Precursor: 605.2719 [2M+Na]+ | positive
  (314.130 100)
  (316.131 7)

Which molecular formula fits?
C15H21N3OS
Instrument:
Bruker timsTOF Pro 2
Collision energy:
40 eV
Collision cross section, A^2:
245.2
